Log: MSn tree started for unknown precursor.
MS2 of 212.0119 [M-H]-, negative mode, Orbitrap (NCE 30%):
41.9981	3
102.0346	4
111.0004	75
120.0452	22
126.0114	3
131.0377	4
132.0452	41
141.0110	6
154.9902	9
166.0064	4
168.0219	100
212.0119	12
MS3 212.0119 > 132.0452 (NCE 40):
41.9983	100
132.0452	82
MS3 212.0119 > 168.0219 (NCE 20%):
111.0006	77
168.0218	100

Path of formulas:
C9H7ClNO3- -(CHClO2)-> C8H6NO-
C9H7ClNO3- -(CO2)-> C8H7ClNO-
- MolecularFormula: C9H8ClNO3
- Assigned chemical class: Carboxylic acids and derivatives
- Write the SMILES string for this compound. O=C(O)CNC(=O)c1cccc(Cl)c1
